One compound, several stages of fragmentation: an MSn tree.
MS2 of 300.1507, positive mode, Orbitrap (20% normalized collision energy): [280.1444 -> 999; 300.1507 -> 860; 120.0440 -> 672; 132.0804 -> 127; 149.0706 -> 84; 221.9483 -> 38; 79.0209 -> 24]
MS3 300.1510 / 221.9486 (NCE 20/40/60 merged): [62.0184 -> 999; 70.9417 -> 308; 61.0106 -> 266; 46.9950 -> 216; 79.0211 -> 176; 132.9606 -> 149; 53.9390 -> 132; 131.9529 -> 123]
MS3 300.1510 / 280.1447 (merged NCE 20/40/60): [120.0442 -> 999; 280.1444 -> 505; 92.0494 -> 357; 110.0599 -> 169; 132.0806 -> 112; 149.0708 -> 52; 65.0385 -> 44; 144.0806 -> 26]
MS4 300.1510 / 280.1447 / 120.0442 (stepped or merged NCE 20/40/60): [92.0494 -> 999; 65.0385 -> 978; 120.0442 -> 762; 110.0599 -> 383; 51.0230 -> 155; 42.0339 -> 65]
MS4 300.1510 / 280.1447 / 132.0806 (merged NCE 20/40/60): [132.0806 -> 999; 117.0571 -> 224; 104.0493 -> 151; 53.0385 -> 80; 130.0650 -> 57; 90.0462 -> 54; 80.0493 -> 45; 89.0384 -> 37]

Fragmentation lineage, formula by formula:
C17H19FN3O+, minus FH gives C17H18N3O+, minus C10H12N2 gives C7H6NO+
C17H19FN3O+, minus FH gives C17H18N3O+, minus C8H8N2O gives C9H10N+
1. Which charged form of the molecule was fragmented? [M+H]+
2. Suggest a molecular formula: C17H18FN3O
3. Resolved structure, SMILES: Cc1ccc(C(=O)N2CCC(F)(c3cccnc3)CC2)cn1
4. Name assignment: 5-[4-fluoro-4-(pyridin-3-yl)piperidine-1-carbonyl]-2-methylpyridine
